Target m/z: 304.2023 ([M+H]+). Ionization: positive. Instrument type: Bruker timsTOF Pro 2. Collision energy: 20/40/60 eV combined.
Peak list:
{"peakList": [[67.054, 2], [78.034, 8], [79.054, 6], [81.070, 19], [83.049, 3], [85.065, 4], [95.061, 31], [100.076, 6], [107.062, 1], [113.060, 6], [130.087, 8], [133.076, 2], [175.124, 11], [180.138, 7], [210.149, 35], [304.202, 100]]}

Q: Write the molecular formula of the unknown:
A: C17H25N3O2
Q: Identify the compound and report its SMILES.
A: CCC1(C(=O)NC2CCC(Nc3ccccn3)CC2)COC1
